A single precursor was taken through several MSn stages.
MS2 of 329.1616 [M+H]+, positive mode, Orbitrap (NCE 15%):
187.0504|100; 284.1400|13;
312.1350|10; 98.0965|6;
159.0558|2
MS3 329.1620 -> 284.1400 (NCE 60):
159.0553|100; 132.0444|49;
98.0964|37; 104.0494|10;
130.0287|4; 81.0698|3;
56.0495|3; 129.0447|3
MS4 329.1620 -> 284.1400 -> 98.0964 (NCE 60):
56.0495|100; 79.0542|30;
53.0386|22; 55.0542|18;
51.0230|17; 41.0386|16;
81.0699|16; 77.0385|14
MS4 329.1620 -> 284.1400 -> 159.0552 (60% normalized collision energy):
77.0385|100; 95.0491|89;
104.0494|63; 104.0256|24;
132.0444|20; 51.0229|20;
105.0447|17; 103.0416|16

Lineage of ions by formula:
C17H21N4O3+ -(CH3NO)-> C16H18N3O2+ -(C10H6N2O2)-> C6H12N+
C17H21N4O3+ -(CH3NO)-> C16H18N3O2+ -(C7H11NO)-> C9H7N2O+
So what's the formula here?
C17H20N4O3
Which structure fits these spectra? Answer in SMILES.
NC(=O)C1(NC(=O)Cn2ncc3ccccc3c2=O)CCCCC1
